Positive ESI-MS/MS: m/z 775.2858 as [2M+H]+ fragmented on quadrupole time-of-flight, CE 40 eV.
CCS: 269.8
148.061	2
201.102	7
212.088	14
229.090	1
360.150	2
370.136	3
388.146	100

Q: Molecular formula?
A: C20H19F2N3O3
Q: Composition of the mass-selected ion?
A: C40H39F4N6O6+
Q: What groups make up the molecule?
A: lactam; aniline nitrogen; benzene ring
Q: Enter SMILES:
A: C(F)(F)Oc1ccc(N2CCCC(Nc3ccc4c(c3)CC(=O)N4)C2=O)cc1
Q: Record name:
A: 5-({1-[4-(difluoromethoxy)phenyl]-2-oxopiperidin-3-yl}amino)-2,3-dihydro-1H-indol-2-one
